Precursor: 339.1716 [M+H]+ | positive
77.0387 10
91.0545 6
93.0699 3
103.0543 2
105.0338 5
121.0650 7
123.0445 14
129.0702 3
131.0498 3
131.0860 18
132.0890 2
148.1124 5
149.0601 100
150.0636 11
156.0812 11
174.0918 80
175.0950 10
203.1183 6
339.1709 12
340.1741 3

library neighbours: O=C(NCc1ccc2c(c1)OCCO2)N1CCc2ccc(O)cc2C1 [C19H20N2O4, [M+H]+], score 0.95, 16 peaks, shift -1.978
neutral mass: 338.1630
formula: C20H22N2O3
diagnostic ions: 91.0545 = benzyl/tropylium, 77.0387 = phenyl
rdbe: 11
smiles: Cc1cccc2c1CCN(C(=O)NCc1ccc3c(c1)OCCO3)C2
instrument: Bruker timsTOF Pro 2
collision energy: stepped 20/40/60 eV
ccs: 186.1
